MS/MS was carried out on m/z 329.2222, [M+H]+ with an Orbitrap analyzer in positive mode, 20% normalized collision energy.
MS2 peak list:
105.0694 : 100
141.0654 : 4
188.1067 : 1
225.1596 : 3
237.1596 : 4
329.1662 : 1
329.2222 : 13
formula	C20H28N2O2
groups	amide, lactam, benzene ring
smiles	Cc1ccc(CN2CC(C(=O)NC3CCCCCC3)CC2=O)cc1
